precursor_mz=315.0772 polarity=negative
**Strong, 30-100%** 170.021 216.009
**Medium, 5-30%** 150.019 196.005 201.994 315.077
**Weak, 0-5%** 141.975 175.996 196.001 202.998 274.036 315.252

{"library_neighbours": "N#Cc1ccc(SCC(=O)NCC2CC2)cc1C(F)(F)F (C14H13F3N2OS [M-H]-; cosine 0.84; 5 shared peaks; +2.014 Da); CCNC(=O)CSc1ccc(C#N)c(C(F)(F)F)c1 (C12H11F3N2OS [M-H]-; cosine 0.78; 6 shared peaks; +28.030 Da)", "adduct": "[M-H]-", "neutral_mass": "316.0857", "formula": "C14H15F3N2OS", "fragments": "216.009 C9H5F3NS-, 201.994 C8H3F3NS-, 175.996 C9H3FNS-, 170.021 C8H3F3N-", "rdbe": "7", "groups": "amide, nitrile, thioether, benzene ring, trifluoromethyl", "smiles": "CC(C)(C)NC(=O)CSc1ccc(C#N)c(C(F)(F)F)c1", "name": "N-tert-butyl-2-{[4-cyano-3-(trifluoromethyl)phenyl]sulfanyl}acetamide", "instrument": "Bruker timsTOF Pro 2", "collision_energy": "stepped 20/40/60 eV", "ccs": "178.7"}
